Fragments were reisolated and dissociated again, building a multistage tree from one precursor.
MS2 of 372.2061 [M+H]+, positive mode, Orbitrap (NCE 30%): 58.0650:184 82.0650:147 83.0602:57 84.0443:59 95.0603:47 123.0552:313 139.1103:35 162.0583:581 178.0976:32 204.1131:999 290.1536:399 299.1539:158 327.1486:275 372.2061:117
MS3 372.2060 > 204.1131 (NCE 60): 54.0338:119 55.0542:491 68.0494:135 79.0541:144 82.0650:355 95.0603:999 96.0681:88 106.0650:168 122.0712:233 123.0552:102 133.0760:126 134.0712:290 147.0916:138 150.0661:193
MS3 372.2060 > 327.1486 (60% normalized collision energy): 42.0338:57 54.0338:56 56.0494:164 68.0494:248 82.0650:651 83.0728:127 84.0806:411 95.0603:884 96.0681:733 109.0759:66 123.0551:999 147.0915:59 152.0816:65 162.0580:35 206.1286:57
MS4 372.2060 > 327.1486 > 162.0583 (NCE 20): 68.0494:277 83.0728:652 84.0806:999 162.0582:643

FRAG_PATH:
C16H30N5O3S+ -(C5H16N2O2S)-> C11H14N3O+
C16H30N5O3S+ -(C2H7N)-> C14H23N4O3S+ -(C8H11N3O)-> C6H12NO2S+
What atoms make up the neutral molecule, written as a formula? C16H29N5O3S. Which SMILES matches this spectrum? CCN(C1CCN(C(=O)C(c2cncn2C)N(C)C)CC1)S(C)(=O)=O.
